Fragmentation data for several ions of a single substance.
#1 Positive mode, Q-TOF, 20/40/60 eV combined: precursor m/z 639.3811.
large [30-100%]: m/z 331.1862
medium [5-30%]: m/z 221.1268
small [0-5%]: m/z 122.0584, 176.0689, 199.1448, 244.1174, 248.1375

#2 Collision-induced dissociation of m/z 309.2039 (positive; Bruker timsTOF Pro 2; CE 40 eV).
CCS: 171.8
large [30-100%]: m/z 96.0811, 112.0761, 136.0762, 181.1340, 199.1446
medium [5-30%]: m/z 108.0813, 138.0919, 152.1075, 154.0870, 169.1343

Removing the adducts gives 308.1959 from 639.3811 as [2M+Na]+, 308.1966 from 309.2039 as [M+H]+.
FORMULA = C14H24N6O2
FRAGMENTS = from the [2M+Na]+ precursor, 331.1862 C14H24N6NaO2+; 221.1268 C10H18N2NaO2+
SMILES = CN(C)C(=O)CC1(O)CCCN(Cc2nnnn2C2CC2)C1
NAME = 2-{1-[(1-cyclopropyl-1H-1,2,3,4-tetrazol-5-yl)methyl]-3-hydroxypiperidin-3-yl}-N,N-dimethylacetamide
